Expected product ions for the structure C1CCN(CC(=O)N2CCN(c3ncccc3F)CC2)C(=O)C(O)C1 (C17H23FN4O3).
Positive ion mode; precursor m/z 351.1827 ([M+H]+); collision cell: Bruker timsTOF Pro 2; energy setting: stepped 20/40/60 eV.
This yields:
mz,intensity,formula
70.0657,4,C4H8N+
85.0653,7,C5H9O+
114.0916,51,C6H12NO+
139.0670,5,C7H8FN2+
142.0866,39,C7H12NO2+
170.0818,100,C8H12NO3+
182.1090,7,C9H13FN3+
351.1833,6,C17H24FN4O3+
Collision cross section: 172.2
